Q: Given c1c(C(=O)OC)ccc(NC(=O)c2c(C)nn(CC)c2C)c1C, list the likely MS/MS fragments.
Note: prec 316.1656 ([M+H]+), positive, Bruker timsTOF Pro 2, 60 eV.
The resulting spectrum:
77.038 (55), 82.028 (46), 89.039 (91), 91.054 (108), 97.076 (313), 106.065 (59), 121.065 (109), 122.048 (53), 123.056 (999), 134.060 (63), 151.087 (74), 164.071 (65)
